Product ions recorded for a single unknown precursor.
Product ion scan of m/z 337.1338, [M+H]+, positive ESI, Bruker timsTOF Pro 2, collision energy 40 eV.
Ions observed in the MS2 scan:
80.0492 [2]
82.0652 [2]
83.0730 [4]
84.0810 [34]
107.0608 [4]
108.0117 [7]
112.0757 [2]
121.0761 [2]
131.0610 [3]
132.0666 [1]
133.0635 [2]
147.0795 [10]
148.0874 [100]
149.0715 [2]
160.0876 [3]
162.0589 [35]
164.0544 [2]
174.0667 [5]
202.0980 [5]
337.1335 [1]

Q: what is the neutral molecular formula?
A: C15H20N4O3S
Q: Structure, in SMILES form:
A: Cc1n[nH]c2cc(NC(=O)C3CCCN(S(C)(=O)=O)C3)ccc12
Q: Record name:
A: 1-methanesulfonyl-N-(3-methyl-1H-indazol-6-yl)piperidine-3-carboxamide
